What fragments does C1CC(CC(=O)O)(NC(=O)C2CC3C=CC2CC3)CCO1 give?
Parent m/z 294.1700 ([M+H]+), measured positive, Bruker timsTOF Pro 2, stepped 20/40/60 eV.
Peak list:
moz: 67.0549 | rel: 3; moz: 71.0497 | rel: 3; moz: 77.0392 | rel: 23; moz: 79.0549 | rel: 100; moz: 83.0499 | rel: 2; moz: 91.0546 | rel: 5; moz: 100.0761 | rel: 5; moz: 107.0859 | rel: 87; moz: 109.1015 | rel: 5; moz: 113.0603 | rel: 6; moz: 125.0602 | rel: 5; moz: 134.0972 | rel: 3; moz: 135.0809 | rel: 20; moz: 143.0704 | rel: 3; moz: 152.1076 | rel: 50; moz: 160.0976 | rel: 42; moz: 276.1601 | rel: 13; moz: 294.1707 | rel: 74
CCS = 165.6
